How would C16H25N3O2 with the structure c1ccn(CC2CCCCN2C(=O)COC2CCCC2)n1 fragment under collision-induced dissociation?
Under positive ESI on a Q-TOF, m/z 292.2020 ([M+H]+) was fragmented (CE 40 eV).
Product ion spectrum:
STRONG (>30%): 156.1024 [C8H14NO2+], 224.1649 [C13H22NO2+], 98.0967 [C6H12N+] | MEDIUM (5-30%): 140.1075 [C8H14NO+], 110.0968 [C7H12N+] | WEAK (<5%): 126.0918 [C7H12NO+]
